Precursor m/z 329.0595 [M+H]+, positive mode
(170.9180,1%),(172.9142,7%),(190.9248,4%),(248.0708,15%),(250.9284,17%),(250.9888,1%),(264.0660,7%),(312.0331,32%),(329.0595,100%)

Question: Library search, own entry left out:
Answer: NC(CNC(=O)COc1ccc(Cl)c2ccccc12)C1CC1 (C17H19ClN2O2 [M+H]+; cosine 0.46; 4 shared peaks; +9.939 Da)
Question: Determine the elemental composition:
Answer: C16H12N2O4S
Question: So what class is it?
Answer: Naphthoquinones
Question: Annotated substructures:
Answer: ketone; aniline nitrogen; sulfonamide; benzene ring
Question: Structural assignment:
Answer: NS(=O)(=O)c1ccc(NC2=CC(=O)c3ccccc3C2=O)cc1
Question: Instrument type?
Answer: Orbitrap ID-X
Question: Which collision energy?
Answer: NCE 15%
